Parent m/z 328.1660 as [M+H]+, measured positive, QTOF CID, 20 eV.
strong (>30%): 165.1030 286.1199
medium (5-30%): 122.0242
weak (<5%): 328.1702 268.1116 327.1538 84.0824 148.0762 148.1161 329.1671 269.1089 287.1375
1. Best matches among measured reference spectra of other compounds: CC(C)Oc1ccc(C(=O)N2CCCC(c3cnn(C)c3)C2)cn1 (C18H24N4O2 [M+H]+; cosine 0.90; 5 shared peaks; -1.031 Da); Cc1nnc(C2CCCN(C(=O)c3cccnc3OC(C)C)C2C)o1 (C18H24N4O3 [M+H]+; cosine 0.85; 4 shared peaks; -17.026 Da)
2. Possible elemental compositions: C18H21N3O3 (+1.3 ppm), C13H30ClN3S2 (+5.4 ppm), C11H18FN9O2 (+6.0 ppm), C15H25N3O3S (-9.0 ppm), C14H17N9O (+9.5 ppm); 36 CHNOPSFCl formulas within 10 ppm
3. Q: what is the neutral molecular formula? C18H21N3O3
4. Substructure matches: amide, pyridine
5. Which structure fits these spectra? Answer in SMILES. CC(C)Oc1cc(CN(C(=O)c2cccnc2O)C2CC2)ccn1
